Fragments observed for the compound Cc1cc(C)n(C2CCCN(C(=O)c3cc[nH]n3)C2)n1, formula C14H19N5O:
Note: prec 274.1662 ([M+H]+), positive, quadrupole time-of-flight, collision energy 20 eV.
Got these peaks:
# major, 30-100%
178.098 [C9H12N3O+] / 274.167 [C14H20N5O+]
# moderate, 5-30%
84.082 [C5H10N+] / 95.025 [C4H3N2O+] / 124.052 [C5H6N3O+]
Collision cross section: 159.4
